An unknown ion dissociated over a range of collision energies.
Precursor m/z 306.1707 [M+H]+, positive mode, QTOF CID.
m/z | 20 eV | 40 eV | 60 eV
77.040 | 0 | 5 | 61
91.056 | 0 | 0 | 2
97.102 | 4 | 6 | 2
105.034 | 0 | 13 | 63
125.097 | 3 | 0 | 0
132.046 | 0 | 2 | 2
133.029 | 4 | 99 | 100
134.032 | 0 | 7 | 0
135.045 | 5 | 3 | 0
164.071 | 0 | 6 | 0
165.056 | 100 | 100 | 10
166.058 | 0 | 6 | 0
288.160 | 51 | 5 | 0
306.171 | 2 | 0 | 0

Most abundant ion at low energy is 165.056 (C9H9O3+); at high energy it is 133.029 (C8H5O2+).
Fragments: 288.160 C17H22NO3+, 165.056 C9H9O3+, 133.029 C8H5O2+, 105.034 C7H5O+, 77.040 C6H5+
Formula: C17H23NO4
Smiles: COc1ccc(CNC(=O)C2CCCC(C)C2)cc1C(=O)O
